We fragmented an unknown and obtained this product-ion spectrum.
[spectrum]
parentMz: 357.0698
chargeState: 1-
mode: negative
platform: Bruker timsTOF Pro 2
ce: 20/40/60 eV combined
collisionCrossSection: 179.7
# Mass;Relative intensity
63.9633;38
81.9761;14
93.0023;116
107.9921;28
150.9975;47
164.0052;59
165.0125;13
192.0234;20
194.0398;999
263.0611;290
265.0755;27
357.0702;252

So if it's [M-H]-, the molecule itself is 357.0698 + 1.0073 = 358.0771 Da.
Elemental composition C13H18N4O4S2 (+0.4 ppm, RDBE 7), picked from 136 formulas within 10 ppm.
Interpreting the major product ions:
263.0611 C11H11N4O2S-, loss of C2H6O2S
194.0398 C8H8N3OS-, loss of C5H9NO3S
164.0052 C7H4N2OS-, loss of C6H13N2O3S
150.9975 C6H3N2OS-, loss of C7H14N2O3S
93.0023 C2H5O2S-, loss of C11H12N4O2S
63.9633 O2S-, loss of C13H17N4O2S
Cleaved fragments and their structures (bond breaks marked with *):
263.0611 *N(C)CC(=O)N(C)Cc1nc2ccsc2c(=O)[nH]1
194.0398 *N(C)Cc1nc2ccsc2c(=O)[nH]1
164.0052 *Cc1nc2ccsc2c(=O)[nH]1
150.9975 *c1nc2ccsc2c(=O)[nH]1
Solution: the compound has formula C13H18N4O4S2 and SMILES CCS(=O)(=O)N(C)CC(=O)N(C)Cc1nc2ccsc2c(=O)[nH]1.
